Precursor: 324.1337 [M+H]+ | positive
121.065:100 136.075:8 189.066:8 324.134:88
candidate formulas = C18H17N3O3 (-1.8 ppm), C13H26ClN3S2 (+2.3 ppm), C11H14FN9O2 (+3.0 ppm), C11H23ClN5O2P (-4.2 ppm); 22 CHNOPSFCl formulas within 5 ppm
formula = C18H17N3O3
fragments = 189.066 C10H9N2O2+; 136.075 C8H10NO+; 121.065 C8H9O+
smiles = O(C)c1ccc(CNC(=O)c2cnc3ccc(C)cn3c2=O)cc1
instrument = Orbitrap ID-X
collision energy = NCE 20%
